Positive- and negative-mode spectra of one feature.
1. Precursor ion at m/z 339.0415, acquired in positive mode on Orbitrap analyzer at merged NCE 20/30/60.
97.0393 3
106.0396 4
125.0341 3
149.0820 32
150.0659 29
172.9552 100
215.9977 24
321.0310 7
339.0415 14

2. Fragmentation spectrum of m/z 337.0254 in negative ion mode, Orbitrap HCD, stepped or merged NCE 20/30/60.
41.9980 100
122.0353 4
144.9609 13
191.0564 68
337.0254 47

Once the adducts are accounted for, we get 338.0342 from 339.0415 as [M+H]+; 338.0327 from 337.0254 as [M-H]-.
FORMULA	C14H12Cl2N4O2
FRAGMENTS	from the [M+H]+ precursor, 321.0310 C14H11Cl2N4O+; 215.9977 C9H8Cl2NO+; 172.9552 C7H3Cl2O+; 150.0659 C7H8N3O+; 149.0820 C7H9N4+
SMILES	c1c(Cl)ccc(C(=O)NCCNC(=O)c2cnccn2)c1Cl
